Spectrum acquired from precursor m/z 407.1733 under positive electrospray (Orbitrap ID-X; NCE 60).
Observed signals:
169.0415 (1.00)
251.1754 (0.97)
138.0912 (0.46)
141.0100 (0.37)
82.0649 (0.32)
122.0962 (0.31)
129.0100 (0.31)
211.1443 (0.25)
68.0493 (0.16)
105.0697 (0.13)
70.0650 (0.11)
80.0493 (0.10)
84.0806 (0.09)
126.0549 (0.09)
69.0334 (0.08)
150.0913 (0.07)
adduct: [M+H]+
formula: C21H27ClN2O4
smiles: O(c1ccc(Cl)cc1)C(C)(C)C(=O)N1C2CCC1CC1(C2)CN(C)C(=O)CO1
